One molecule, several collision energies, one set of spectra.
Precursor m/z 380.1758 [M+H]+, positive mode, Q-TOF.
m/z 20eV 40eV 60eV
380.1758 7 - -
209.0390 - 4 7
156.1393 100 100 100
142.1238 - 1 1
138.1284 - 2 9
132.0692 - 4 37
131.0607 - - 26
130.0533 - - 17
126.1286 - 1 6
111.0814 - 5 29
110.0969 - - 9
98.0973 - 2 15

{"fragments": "156.1393 C9H18NO+; 111.0814 C7H11O+; 98.0973 C6H12N+", "formula": "C17H25N5O3S", "smiles": "CCC1(CO)CCCN(Cc2nnnn2-c2ccc(S(C)(=O)=O)cc2)C1"}
